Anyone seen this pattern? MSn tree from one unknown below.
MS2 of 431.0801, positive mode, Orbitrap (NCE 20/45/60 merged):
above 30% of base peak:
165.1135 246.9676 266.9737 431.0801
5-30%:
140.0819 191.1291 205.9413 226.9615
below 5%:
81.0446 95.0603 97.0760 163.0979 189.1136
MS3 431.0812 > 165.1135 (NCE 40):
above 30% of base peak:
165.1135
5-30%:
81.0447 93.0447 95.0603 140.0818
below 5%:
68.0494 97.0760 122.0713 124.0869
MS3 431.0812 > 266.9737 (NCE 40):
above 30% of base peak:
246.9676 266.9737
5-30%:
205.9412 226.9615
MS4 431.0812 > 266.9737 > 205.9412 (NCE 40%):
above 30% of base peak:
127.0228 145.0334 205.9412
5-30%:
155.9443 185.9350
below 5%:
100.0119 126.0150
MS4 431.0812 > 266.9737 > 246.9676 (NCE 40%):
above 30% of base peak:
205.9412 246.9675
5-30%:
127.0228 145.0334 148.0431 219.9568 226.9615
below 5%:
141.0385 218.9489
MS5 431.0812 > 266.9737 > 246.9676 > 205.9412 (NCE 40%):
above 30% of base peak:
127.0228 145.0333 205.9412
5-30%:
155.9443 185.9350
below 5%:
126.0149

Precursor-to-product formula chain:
C16H19BrF3N6+ -(C8H6BrF3N2)-> C8H13N4+
C16H19BrF3N6+ -(C8H12N4)-> C8H7BrF3N2+ -(C2H4FN)-> C6H3BrF2N+
C16H19BrF3N6+ -(C8H12N4)-> C8H7BrF3N2+ -(FH)-> C8H6BrF2N2+ -(C2H3N)-> C6H3BrF2N+
{"adduct": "[M+H]+", "formula": "C16H18BrF3N6", "smiles": "c1nc(N2CCN(c3nccc(N(C)C)n3)CC2)c(C(F)(F)F)cc1Br"}
